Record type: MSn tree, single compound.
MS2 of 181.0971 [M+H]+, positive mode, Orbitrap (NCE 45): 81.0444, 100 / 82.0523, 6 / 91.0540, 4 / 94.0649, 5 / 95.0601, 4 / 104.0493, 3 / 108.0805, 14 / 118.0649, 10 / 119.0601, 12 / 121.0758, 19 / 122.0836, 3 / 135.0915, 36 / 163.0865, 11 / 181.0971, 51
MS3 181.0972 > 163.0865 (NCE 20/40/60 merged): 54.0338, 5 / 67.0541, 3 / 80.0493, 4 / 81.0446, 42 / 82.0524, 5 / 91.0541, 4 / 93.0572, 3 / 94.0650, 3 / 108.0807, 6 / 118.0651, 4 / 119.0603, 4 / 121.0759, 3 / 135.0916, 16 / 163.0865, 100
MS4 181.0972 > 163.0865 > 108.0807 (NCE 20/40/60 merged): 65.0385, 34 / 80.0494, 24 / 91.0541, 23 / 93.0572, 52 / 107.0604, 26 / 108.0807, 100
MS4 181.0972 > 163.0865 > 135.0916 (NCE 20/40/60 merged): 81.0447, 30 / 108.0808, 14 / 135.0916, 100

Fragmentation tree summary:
C9H13N2O2+ -(H2O)-> C9H11N2O+ -(C2HNO)-> C7H10N+
C9H13N2O2+ -(H2O)-> C9H11N2O+ -(CO)-> C8H11N2+
Question: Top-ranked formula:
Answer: C9H12N2O2
Question: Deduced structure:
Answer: O=C(O)CC1CCn2cncc2C1
